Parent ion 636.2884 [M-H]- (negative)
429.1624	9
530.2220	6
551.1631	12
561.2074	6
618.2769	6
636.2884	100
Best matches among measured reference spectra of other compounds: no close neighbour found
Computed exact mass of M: 637.2974
Which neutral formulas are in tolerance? C26H49ClF4N5O2PS (-2.0 ppm), C38H43N3O4S (-2.7 ppm), C31H45F2N5O3S2 (+3.9 ppm); 264 CHNOPSFCl formulas within 5 ppm
Formula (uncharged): C38H43N3O4S
Formula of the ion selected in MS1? C38H42N3O4S-
What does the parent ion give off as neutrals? H2O (water) to 618.2769
Into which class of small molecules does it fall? Pyridines and derivatives / Phenylpyridines
Best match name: Fiboflapon
SMILES: CCOc1ccc(-c2ccc(Cn3c(CC(C)(C)C(=O)O)c(SC(C)(C)C)c4cc(OCc5ccc(C)cn5)ccc43)cc2)cn1
Instrument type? Orbitrap ID-X
CE: NCE 20%
